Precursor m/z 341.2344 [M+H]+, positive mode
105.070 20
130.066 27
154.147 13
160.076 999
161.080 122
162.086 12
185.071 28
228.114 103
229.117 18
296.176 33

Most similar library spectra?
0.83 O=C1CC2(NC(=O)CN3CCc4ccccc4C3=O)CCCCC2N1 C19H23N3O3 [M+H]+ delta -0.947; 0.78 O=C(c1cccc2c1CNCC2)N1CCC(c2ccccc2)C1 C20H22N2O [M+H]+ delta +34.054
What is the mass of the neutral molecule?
340.2263
Formula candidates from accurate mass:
C20H28N4O (+2.4 ppm), C14H33ClN4O3 (+8.8 ppm), C13H33N4O4P (+9.4 ppm); 20 CHNOPSFCl formulas within 10 ppm
Elemental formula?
C20H28N4O
Losses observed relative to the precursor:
C2H7N (dimethylamine or ethylamine) to 296.176
Translate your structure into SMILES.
CN(C)CCN(C(=O)c1ccc(Cn2ccnc2)cc1)C1CCCC1
Instrument:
Bruker timsTOF Pro 2
Which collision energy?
40 eV
Collision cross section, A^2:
193.4
